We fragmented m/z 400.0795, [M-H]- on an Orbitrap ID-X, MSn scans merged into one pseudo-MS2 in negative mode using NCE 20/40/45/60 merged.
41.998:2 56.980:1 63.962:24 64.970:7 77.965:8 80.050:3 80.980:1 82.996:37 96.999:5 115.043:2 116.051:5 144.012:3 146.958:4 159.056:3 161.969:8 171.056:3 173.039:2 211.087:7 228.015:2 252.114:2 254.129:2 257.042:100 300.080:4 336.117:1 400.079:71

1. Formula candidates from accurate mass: C19H19N3O3S2 (0.0 ppm), C12H20ClF4NO7 (+0.8 ppm), C19H16F5NOS (-1.2 ppm); 94 CHNOPSFCl formulas within 5 ppm
2. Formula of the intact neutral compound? C19H19N3O3S2
3. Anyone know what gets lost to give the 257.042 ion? C9H5NO
4. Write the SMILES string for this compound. O=C(c1ccc2cc[nH]c2c1)N1CC2CC1CC2NS(=O)(=O)c1cccs1
